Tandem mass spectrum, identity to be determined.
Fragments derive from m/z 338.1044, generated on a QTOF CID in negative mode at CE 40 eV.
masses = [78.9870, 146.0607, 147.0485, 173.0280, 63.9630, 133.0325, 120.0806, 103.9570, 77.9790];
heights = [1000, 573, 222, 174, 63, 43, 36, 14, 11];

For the [M-H]- case the neutral comes to 338.1044 + 1.0073 = 339.1117 Da.
Formula: C16H21NO5S, -7.0 ppm, RDBE 7 (one of 66 candidates at 10 ppm).
Can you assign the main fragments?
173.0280 C7H9O3S-, loss of C9H11NO2
147.0485 C6H11O2S-, loss of C10H9NO3
146.0607 C9H8NO-, loss of C7H12O4S
133.0325 C5H9O2S-, loss of C11H11NO3
120.0806 C8H10N-, loss of C8H10O5S
78.9870 CH3O2S-, loss of C15H17NO3
63.9630 O2S-, loss of C16H20NO3
We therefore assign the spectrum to CC(C(=O)O)c1cccc(NC(=O)CS(=O)(=O)C2CCCC2)c1, a compound of formula C16H21NO5S.
